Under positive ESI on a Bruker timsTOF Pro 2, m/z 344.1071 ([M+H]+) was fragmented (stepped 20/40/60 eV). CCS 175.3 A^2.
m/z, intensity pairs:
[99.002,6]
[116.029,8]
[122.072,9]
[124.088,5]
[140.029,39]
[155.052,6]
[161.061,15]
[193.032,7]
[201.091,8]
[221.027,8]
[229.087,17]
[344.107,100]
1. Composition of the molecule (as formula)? C17H17N3O3S
2. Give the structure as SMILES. C=CCn1c(C)nnc1SCc1cc(=O)oc2c(C)c(O)ccc12
